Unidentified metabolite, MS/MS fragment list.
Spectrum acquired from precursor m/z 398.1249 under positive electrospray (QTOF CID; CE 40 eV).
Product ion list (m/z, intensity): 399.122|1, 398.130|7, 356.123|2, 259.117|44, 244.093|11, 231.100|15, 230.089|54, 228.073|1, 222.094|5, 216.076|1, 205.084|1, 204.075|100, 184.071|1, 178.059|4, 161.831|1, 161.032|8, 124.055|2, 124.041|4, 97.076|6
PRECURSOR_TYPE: [M+Na]+. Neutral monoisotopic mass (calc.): 375.1350. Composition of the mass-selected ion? C19H22ClN3NaO3+. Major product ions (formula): 230.089 C10H13N3NaO2+; 204.075 C8H11N3NaO2+; 161.032 C6H6N2NaO2+; 97.076 C5H9N2+. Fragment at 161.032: C6H6N2NaO2+. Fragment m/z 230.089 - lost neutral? C9H9ClO. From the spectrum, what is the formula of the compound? C19H22ClN3O3. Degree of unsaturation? 10. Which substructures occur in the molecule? amide; benzene ring; morpholine; pyrazole; aryl chloride. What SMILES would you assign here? CC1(C)COC(c2ccccc2Cl)CN1C(=O)c1cc2n(n1)CCCO2.
